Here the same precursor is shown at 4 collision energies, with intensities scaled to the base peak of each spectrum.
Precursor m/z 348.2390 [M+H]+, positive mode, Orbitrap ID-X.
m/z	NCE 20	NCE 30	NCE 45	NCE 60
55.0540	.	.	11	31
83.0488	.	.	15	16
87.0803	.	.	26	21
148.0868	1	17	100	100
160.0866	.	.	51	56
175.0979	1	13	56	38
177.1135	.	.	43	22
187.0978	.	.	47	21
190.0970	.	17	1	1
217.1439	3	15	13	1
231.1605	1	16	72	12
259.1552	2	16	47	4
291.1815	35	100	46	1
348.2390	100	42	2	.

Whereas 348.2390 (C18H30N5O2+) is the most intense fragment under gentle conditions, 148.0868 (C8H10N3+) prevails under harsh ones.
- Major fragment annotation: 291.1815 C15H23N4O2+, 259.1552 C14H19N4O+, 231.1605 C13H19N4+, 217.1439 C12H17N4+, 190.0970 C10H12N3O+, 187.0978 C10H11N4+, 177.1135 C9H13N4+, 175.0979 C9H11N4+
- Give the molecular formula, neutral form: C18H29N5O2
- SMILES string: CCC(C)(OC)C(=O)N1CCc2nc(N3CCN(C)CC3)ncc2C1
